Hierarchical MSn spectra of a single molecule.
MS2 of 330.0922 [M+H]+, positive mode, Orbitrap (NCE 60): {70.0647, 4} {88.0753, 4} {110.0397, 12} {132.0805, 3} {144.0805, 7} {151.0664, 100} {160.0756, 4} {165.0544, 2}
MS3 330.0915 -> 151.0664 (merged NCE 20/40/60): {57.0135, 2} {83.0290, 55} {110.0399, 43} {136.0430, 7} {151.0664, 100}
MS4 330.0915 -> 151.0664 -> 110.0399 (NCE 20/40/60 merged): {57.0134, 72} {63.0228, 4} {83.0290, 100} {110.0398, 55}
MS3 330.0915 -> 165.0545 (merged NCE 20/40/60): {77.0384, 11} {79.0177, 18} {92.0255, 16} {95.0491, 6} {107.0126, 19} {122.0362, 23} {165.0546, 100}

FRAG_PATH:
C13H17FN3O4S+ -(C5H9NO4S)-> C8H8FN2+ -(C2H3N)-> C6H5FN+
- What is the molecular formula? C13H16FN3O4S
- Elucidated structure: CN1c2ccc(F)cc2N(CC(=O)N2CCOCC2)S1(=O)=O
